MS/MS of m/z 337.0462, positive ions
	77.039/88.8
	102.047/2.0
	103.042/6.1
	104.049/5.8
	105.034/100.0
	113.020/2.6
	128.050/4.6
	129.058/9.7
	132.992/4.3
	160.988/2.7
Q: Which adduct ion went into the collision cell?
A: [M+H]+
Q: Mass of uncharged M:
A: 336.0380
Q: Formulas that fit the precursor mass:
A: C15H10F2N2O3S (+2.7 ppm), C11H9FN8S2 (+4.1 ppm), C17H9ClN4O2 (-7.4 ppm); 125 CHNOPSFCl formulas within 10 ppm
Q: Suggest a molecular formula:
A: C15H10F2N2O3S
Q: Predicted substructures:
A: sulfone, benzene ring, aryl fluoride
Q: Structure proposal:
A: O=S(=O)(Cc1noc(-c2ccccc2)n1)c1ccc(F)c(F)c1
Q: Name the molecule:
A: 3-[(3,4-difluorobenzenesulfonyl)methyl]-5-phenyl-1,2,4-oxadiazole
Q: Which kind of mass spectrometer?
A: Bruker timsTOF Pro 2
Q: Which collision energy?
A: 60 eV
Q: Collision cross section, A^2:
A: 170.7
